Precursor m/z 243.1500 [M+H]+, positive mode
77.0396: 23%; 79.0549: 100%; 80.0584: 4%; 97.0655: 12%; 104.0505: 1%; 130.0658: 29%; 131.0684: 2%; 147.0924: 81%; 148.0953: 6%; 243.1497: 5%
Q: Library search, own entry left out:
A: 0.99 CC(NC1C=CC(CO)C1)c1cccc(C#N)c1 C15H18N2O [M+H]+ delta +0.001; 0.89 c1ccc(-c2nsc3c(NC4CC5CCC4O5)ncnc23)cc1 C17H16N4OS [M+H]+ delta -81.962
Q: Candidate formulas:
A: C7H20ClFN6 (+2.2 ppm), C15H18N2O (+3.3 ppm), C8H15FN8 (+9.7 ppm); 8 CHNOPSFCl formulas within 10 ppm
Q: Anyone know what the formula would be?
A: C15H18N2O
Q: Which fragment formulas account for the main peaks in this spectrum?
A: 147.0924 C9H11N2+; 130.0658 C9H8N+; 97.0655 C6H9O+; 79.0549 C6H7+; 77.0396 C6H5+
Q: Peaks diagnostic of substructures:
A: 77.0396 = phenyl
Q: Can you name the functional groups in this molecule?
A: alcohol; secondary amine; nitrile; benzene ring
Q: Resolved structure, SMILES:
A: CC(NC1C=CC(CO)C1)c1ccc(C#N)cc1
Q: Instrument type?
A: Bruker timsTOF Pro 2
Q: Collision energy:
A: 20 eV
Q: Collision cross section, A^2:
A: 162.1
